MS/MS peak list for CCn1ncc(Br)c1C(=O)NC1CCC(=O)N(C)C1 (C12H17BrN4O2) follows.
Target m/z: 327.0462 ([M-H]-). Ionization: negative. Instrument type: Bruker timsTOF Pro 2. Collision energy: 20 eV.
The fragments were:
m/z:78.9185 y:3
m/z:144.9411 y:49
m/z:145.9612 y:9
m/z:153.0671 y:3
m/z:172.9721 y:100
m/z:327.0472 y:41
